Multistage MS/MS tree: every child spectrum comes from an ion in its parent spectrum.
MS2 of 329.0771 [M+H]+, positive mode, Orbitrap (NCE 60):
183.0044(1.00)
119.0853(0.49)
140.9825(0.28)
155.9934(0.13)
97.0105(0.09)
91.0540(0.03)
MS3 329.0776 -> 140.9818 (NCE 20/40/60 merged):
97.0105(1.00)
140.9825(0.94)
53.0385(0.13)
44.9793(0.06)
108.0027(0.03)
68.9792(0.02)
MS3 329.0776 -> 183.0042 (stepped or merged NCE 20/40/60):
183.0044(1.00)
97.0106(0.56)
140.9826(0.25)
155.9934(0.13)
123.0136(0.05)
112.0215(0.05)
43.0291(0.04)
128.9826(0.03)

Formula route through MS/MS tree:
C17H17N2OS2+ -(C10H10O)-> C7H7N2S2+
{"formula": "C17H16N2OS2", "smiles": "Cc1ccc(CC(=O)Nc2nc(-c3cccs3)cs2)c(C)c1"}
